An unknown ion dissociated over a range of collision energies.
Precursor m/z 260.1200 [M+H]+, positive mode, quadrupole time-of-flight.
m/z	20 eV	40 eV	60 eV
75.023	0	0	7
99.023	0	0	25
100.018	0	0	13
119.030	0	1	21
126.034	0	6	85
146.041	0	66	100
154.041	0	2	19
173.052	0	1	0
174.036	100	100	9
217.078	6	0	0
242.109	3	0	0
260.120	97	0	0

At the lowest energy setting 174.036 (C10H5FNO+) is the base peak; at the highest, 146.041 (C9H5FN+) is.
Fragment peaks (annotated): 174.036 C10H5FNO+; 146.041 C9H5FN+; 126.034 C9H4N+. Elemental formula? C14H14FN3O. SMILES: O=C(c1cc(F)cc2cccnc12)N1CCNCC1.
